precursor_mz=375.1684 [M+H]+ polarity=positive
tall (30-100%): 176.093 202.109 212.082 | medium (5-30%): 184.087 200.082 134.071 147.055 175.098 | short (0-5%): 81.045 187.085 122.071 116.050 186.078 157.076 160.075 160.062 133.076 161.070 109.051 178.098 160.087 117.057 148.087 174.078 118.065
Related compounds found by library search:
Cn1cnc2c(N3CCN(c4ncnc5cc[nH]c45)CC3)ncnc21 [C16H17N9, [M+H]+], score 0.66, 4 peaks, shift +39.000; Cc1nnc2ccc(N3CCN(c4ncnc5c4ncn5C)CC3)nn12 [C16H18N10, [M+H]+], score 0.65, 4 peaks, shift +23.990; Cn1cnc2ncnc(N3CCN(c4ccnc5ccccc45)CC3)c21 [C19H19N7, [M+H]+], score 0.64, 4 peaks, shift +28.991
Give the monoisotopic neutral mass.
374.1604
Which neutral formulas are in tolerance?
C19H18N8O (+2.0 ppm), C20H26ClF3O (-3.5 ppm), C11H28ClN6O4P (+3.5 ppm), C14H32FN2O2PS2 (-4.2 ppm), C21H24F2N2S (-4.6 ppm); 48 CHNOPSFCl formulas within 5 ppm
What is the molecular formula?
C19H18N8O
MS2 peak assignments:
212.082 C12H10N3O+, 202.109 C10H12N5+, 200.082 C11H10N3O+, 184.087 C11H10N3+, 176.093 C8H10N5+, 175.098 C9H11N4+, 134.071 C7H8N3+, 81.045 C4H5N2+
Q: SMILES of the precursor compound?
Cc1nc2ncnn2c(N2CC(n3nc(-c4ccncc4)ccc3=O)C2)c1C
MS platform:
Orbitrap ID-X
Collision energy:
NCE 45
